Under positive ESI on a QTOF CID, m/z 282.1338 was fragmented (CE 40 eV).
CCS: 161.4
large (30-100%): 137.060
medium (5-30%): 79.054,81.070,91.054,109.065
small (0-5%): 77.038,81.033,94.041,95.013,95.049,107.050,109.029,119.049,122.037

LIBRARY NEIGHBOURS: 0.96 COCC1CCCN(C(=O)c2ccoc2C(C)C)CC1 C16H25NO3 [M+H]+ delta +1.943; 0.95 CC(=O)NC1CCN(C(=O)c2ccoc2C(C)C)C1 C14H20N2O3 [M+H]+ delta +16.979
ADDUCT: [M+H]+
NEUTRAL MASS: 281.1263
FORMULA: C14H19NO5
FRAGMENTS: 137.060 C8H9O2+; 122.037 C7H6O2+; 109.065 C7H9O+; 109.029 C6H5O2+; 94.041 C6H6O+; 91.054 C7H7+; 81.070 C6H9+; 79.054 C6H7+
SMILES: CC(C)c1occc1C(=O)N1CCOC(CC(=O)O)C1
NAME: 2-{4-[2-(propan-2-yl)furan-3-carbonyl]morpholin-2-yl}acetic acid
